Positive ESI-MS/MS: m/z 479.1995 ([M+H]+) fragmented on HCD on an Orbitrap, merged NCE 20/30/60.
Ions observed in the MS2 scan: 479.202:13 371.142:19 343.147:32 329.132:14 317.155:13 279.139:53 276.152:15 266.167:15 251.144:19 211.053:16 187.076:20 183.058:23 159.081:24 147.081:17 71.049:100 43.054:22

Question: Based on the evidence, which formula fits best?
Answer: C26H32ClFO5
Question: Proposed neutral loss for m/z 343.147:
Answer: C8H8O2
